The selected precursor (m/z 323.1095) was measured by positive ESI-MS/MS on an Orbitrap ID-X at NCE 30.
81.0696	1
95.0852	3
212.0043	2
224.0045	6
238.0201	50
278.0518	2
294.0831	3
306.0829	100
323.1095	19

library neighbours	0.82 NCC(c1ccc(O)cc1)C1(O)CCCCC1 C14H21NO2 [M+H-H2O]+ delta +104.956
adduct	[M+H]+
neutral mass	322.1019
candidate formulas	C15H19ClN4S (+1.0 ppm), C12H14N6O5 (-1.1 ppm), C14H21Cl2FN2O (+2.3 ppm), C12H20ClFN4OS (-2.5 ppm), C13H21ClFN2O2P (+2.8 ppm); 30 CHNOPSFCl formulas within 5 ppm
formula	C15H19ClN4S
neutral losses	H3N (ammonia) to 306.0829
smiles	CC(N)C1CCCN(c2ccc(-c3ccc(Cl)s3)nn2)C1
name	1-{1-[6-(5-chlorothiophen-2-yl)pyridazin-3-yl]piperidin-3-yl}ethan-1-amine
